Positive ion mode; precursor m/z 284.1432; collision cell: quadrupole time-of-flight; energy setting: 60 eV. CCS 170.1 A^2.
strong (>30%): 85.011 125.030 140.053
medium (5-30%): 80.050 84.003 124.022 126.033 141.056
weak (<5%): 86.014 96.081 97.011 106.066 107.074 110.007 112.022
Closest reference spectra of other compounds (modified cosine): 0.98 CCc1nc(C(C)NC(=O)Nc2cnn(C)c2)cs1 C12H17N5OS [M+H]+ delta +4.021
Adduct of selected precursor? [M+H]+
Determine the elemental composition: C13H21N3O2S
Formula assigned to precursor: C13H22N3O2S+
Fragmentation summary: 140.053 C7H10NS+; 125.030 C6H7NS+; 124.022 C6H6NS+; 112.022 C5H6NS+; 80.050 C5H6N+
Q: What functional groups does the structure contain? urea; thiazole
Tentative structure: CCc1nc(C(C)NC(=O)NC2CCOCC2)cs1
